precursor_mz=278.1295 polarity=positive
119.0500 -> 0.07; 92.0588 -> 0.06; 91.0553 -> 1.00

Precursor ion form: [M+H]+. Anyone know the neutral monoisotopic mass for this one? 277.1215. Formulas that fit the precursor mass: C17H15N3O (+2.6 ppm), C9H19N5O3S (+4.9 ppm), C13H21ClFNO2 (-8.2 ppm); 19 CHNOPSFCl formulas within 10 ppm. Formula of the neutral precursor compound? C17H15N3O. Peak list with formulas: 119.0500 C8H7O+; 91.0553 C7H7+. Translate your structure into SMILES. Cc1ccccc1C(=O)Nc1c[nH]nc1-c1ccccc1. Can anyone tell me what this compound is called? 2-methyl-N-(3-phenyl-1H-pyrazol-4-yl)benzamide. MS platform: Bruker timsTOF Pro 2. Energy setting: 60 eV. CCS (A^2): 172.2.
